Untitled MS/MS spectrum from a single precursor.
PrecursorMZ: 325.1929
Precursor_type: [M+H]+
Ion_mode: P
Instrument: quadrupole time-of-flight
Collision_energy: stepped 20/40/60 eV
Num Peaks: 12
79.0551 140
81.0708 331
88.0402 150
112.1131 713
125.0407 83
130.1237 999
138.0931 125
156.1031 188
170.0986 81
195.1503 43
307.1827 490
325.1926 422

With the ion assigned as [M+H]+, the free molecule has mass 325.1929 - 1.0073 = 324.1856.
Mass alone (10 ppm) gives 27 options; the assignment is C17H25FN2O3, error +2.2 ppm, RDBE 6.
Annotated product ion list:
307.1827 C17H24FN2O2+, loss of water (H2O)
156.1031 C8H14NO2+, loss of C9H12FNO
130.1237 C7H16NO+, loss of C10H10FNO2
112.1131 C7H14N+, loss of C10H12FNO3
81.0708 C6H9+, loss of C11H17FN2O3
Portions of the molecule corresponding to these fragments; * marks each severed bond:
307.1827 *C1CCCC1CN(C)C(=O)NC(C)COc1cccc(F)c1
156.1031 *C(=O)N(C)CC1CCCC1O
130.1237 *N(C)CC1CCCC1O
112.1131 *C1CCCC1CN(*)C
Formula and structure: C17H25FN2O3; CN(CC1CCCC1O)C(=O)NC(C)COc1cccc(F)c1
